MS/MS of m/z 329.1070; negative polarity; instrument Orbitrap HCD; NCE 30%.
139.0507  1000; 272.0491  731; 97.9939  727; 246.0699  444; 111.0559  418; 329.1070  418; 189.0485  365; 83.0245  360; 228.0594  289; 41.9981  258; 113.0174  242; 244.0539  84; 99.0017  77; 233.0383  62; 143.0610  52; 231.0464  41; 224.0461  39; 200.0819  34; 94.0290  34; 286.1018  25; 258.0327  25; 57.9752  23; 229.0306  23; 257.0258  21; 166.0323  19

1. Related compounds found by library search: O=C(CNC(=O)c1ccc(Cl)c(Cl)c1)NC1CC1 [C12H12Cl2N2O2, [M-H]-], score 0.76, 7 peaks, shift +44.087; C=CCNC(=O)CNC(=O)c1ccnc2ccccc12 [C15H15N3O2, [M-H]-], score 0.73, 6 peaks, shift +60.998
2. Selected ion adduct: [M-H]-
3. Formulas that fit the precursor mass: C16H18N4O2S (-2.3 ppm), C8H20ClFN8OS (-3.2 ppm), C9H18N10S2 (-4.4 ppm); 31 CHNOPSFCl formulas within 5 ppm
4. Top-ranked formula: C16H18N4O2S
5. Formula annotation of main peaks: 272.0491 C13H10N3O2S-, 246.0699 C12H12N3OS-, 139.0507 C6H7N2O2-, 111.0559 C5H7N2O-, 97.9939 C3H2N2S-
6. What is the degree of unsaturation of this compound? 10
7. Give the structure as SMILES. c1(SC)nccn1-c1cccc(C(=O)NCC(=O)NCC=C)c1
